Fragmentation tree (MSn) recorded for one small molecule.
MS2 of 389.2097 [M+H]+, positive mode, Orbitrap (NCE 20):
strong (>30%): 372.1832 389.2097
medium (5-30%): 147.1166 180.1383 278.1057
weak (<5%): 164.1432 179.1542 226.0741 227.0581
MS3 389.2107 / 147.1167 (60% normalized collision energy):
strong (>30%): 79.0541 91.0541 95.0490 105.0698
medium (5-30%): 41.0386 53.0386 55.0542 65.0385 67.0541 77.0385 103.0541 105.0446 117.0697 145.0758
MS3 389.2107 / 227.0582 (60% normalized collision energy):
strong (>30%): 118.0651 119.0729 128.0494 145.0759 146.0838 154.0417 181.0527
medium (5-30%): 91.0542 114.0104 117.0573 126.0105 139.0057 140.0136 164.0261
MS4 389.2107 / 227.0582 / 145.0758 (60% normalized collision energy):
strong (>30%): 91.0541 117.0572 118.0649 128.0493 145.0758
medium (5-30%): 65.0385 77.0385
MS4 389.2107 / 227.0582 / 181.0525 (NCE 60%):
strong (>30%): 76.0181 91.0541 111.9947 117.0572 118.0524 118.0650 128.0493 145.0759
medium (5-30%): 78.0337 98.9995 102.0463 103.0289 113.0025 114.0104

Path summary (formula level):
C21H30ClN4O+, minus C10H15ClN4O gives C11H15+
formula: C21H29ClN4O
smiles: C1C2CCC(CC13CCCCN3C(=O)c1ccc(Cl)c(N3CCCC3)n1)N2
